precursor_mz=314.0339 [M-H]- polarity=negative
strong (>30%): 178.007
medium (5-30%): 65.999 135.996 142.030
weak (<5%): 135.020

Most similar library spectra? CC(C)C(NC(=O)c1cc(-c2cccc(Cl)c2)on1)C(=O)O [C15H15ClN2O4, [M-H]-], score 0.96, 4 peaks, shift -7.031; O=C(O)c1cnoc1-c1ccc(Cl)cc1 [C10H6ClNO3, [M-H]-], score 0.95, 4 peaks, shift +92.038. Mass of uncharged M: 315.0411. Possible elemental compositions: C15H10ClN3O3 (+0.3 ppm), C9H15Cl2F4NO2 (-1.3 ppm), C10H10ClF4N3O2 (+4.5 ppm), C8H6F5N5O3 (+6.7 ppm), C7H15FN5O2PS2 (+7.3 ppm); 69 CHNOPSFCl formulas within 10 ppm. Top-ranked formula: C15H10ClN3O3. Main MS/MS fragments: 178.007 C9H5ClNO-, 142.030 C9H4NO-, 135.020 C6H3N2O2-, 65.999 C3NO-. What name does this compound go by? 5-(3-chlorophenyl)-N-(4-hydroxypyridin-3-yl)-1,2-oxazole-3-carboxamide. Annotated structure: O=C(Nc1cnccc1O)c1cc(-c2cccc(Cl)c2)on1. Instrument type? Bruker timsTOF Pro 2. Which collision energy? 40 eV. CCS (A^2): 245.6.
